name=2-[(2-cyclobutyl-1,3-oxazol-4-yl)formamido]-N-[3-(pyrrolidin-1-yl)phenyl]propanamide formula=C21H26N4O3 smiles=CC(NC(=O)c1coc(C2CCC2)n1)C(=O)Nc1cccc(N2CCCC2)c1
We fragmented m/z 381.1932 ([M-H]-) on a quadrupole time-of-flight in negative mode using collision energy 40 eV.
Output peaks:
(161.108,1000), (109.006,494), (164.059,464), (258.125,435), (191.046,312), (136.064,279), (163.052,270), (108.033,201)
